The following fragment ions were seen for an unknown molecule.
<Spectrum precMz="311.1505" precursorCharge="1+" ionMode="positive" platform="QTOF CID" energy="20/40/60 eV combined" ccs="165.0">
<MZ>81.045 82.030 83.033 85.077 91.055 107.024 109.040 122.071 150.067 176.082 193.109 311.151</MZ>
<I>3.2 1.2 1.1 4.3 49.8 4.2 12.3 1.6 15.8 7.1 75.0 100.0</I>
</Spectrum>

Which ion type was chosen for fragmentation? [M+H]+. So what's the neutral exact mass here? 310.1430. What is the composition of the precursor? C17H19N4O2+. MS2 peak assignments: 193.109 C9H13N4O+, 176.082 C9H10N3O+, 150.067 C7H8N3O+, 109.040 C5H5N2O+, 107.024 C5H3N2O+, 91.055 C7H7+, 85.077 C4H9N2+, 81.045 C4H5N2+. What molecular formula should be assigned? C17H18N4O2. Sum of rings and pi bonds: 11. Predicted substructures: amide; benzene ring; piperazine. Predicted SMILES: O=C(Cc1ccccc1)N1CCN(C(=O)c2ccnnc2)CC1.
